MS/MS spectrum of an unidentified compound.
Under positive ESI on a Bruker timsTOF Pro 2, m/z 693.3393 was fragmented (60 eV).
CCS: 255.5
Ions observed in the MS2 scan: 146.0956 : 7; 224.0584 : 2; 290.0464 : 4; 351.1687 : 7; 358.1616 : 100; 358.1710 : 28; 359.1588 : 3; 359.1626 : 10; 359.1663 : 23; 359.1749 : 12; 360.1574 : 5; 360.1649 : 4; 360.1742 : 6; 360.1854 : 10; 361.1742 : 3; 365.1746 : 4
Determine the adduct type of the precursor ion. [2M+Na]+. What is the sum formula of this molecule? C19H21N5O. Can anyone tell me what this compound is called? N-{1,3-dimethyl-1H-pyrazolo[3,4-b]pyridin-5-yl}-1-phenylpyrrolidine-2-carboxamide. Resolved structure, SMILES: Cc1nn(C)c2ncc(NC(=O)C3CCCN3c3ccccc3)cc12.
